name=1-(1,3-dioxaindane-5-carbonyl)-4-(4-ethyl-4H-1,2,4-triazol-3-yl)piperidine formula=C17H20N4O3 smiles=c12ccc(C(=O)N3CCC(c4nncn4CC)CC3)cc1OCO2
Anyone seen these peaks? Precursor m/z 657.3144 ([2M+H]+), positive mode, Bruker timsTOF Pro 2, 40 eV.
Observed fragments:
329.1615	100	C17H21N4O3+
149.0240	13	C8H5O3+
